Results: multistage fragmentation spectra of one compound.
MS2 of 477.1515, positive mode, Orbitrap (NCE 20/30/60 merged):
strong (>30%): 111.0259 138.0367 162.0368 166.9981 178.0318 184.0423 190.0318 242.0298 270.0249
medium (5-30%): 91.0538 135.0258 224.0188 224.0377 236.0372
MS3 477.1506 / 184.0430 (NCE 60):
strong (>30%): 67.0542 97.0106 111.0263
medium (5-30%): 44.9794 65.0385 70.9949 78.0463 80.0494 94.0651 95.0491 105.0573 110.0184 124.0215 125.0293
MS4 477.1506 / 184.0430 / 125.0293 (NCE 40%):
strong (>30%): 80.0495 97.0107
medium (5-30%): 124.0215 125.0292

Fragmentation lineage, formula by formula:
C23H29N2O5S2+, minus C15H19NO3S gives C8H10NO2S+, minus C2H3O2 gives C6H7NS+
Adduct	[M+H]+
Formula	C23H28N2O5S2
Class	Carboxylic acids and derivatives / Amino acids, peptides, and analogues
Smiles	CCOC(=O)C(CCc1ccccc1)NC1CSC(c2cccs2)CN(CC(=O)O)C1=O
Name	Temocapril
